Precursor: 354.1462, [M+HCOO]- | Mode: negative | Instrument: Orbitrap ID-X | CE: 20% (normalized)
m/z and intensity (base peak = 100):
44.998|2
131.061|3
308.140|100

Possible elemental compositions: C18H19N3O2 (+0.9 ppm), C13H22F3N3S (-2.1 ppm), C15H23ClF3N (+2.9 ppm), C13H20ClN7 (+3.6 ppm); 13 CHNOPSFCl formulas within 5 ppm. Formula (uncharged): C18H19N3O2. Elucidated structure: COc1cccc(CCNC(=O)Nc2c[nH]c3ccccc23)c1.
